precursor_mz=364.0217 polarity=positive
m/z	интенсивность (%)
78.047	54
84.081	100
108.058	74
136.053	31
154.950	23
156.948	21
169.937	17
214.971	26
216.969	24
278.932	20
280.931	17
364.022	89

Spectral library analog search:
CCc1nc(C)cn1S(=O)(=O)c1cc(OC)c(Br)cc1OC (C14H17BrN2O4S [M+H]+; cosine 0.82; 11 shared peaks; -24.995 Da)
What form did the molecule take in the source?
[M+H]+
Neutral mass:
363.0140
Suggest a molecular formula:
C13H18BrNO4S
Propose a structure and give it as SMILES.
N1(S(=O)(=O)c2cc(OC)c(Br)cc2OC)CCCCC1
MS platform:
Bruker timsTOF Pro 2
Energy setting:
20/40/60 eV combined
Collision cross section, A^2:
169.6
